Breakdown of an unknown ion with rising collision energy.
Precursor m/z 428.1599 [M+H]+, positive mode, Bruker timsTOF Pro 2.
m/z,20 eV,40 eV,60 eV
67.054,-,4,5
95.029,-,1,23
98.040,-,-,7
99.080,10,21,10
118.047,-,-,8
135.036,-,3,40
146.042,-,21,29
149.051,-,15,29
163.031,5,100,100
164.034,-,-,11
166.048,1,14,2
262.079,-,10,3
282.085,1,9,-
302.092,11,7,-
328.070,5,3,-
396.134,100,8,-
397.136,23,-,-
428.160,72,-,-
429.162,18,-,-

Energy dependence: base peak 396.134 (C19H18F4N3O2+) at low CE -> 163.031 (C8H4FN2O+) at high CE.
{"fragments": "396.134 C19H18F4N3O2+; 166.048 C6H7F3NO+; 163.031 C8H4FN2O+; 149.051 C8H6FN2+; 146.042 C6H6F2NO+; 135.036 C7H4FN2+; 99.080 C6H11O+; 95.029 C6H4F+", "formula": "C20H21F4N3O3", "smiles": "COCC1(CC(=O)N2CCC(c3nc(-c4ccc(F)cc4)no3)(C(F)(F)F)C2)CC1"}
